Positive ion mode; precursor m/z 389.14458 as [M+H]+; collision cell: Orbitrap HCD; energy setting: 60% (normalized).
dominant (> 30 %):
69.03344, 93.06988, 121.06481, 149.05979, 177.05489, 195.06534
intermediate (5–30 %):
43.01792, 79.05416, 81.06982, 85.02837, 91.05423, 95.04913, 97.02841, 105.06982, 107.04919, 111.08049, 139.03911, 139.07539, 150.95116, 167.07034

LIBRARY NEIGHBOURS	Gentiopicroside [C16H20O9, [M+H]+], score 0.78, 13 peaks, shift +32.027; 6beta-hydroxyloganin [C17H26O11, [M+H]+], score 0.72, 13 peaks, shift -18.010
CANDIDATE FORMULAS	C17H15F3N8 (+0.3 ppm), C17H24O10 (+0.9 ppm), C14H16F4N8O (-2.6 ppm), C11H25FN6O4S2 (+2.7 ppm); 63 CHNOPSFCl formulas within 5 ppm
FORMULA	C17H24O10
FRAGMENTS	195.06534 C10H11O4+, 177.05489 C10H9O3+, 149.05979 C9H9O2+, 139.07539 C8H11O2+, 121.06481 C8H9O+, 93.06988 C7H9+, 85.02837 C4H5O2+, 69.03344 C4H5O+
RDBE	6
SMILES	COC(=O)C1=COC(OC2OC(CO)C(O)C(O)C2O)C2C(C)CC(=O)C12
NAME	Verbenalin
MAIN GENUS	Verbena
